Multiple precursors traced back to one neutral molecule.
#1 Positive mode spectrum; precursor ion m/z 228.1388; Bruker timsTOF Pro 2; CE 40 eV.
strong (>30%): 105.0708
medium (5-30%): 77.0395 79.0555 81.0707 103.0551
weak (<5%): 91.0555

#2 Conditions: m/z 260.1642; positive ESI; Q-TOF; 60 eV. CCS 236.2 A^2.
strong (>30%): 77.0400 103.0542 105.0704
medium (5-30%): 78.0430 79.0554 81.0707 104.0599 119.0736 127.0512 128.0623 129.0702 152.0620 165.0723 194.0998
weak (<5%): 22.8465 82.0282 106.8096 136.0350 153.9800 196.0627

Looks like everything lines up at 259.1577 from 228.1388 as [M+H-CH3OH]+; 259.1569 from 260.1642 as [M+H]+ neutral.
So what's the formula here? C16H21NO2
Note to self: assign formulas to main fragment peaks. from the [M+H-CH3OH]+ precursor, 105.0708 C8H9+; 103.0551 C8H7+; 81.0707 C6H9+; 79.0555 C6H7+; 77.0395 C6H5+
Enter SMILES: COCc1cccc(CNC(=O)CC2C=CCC2)c1
